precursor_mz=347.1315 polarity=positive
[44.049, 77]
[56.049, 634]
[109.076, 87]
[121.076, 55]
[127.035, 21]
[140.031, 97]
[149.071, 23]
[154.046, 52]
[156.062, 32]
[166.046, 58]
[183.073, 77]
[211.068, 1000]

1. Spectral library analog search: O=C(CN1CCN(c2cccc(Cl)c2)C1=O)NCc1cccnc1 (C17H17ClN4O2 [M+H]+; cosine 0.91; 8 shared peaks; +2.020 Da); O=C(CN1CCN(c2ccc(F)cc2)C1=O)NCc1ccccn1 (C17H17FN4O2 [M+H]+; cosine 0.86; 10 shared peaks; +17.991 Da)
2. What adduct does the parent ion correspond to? [M+H]+
3. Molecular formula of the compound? C17H16F2N4O2
4. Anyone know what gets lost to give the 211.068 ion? C7H8N2O
5. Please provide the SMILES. Cc1ccnc(NC(=O)CN2CCN(c3ccc(F)c(F)c3)C2=O)c1
6. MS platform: Orbitrap ID-X
7. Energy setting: 60% (normalized)
